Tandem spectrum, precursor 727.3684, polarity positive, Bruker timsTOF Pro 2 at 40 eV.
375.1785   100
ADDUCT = [2M+Na]+
FORMULA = C20H24N4O2
FRAGMENTS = 375.1785 C20H24N4NaO2+
